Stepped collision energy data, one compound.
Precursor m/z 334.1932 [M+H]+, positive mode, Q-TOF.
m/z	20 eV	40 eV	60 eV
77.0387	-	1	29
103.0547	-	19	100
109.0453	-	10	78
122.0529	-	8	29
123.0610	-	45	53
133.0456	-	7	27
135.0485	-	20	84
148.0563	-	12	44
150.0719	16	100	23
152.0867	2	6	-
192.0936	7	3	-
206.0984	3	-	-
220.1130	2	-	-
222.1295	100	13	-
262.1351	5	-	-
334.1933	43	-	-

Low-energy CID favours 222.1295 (C13H17FNO+), whereas high-energy CID favours 103.0547 (C8H7+).
Neutral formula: C18H24FN3O2. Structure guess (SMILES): CC(C)c1nc(CN2CC(c3cccc(F)c3)OCC2(C)C)no1.
